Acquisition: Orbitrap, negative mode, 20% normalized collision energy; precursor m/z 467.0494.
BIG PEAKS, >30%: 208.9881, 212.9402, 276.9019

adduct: [M+Cl]-
neutral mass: 432.0797
formula: C19H21BrN4O3
smiles: COc1ccc(N2CC(C(=O)N3CC(Cn4cc(Br)cn4)C3)CC2=O)cc1
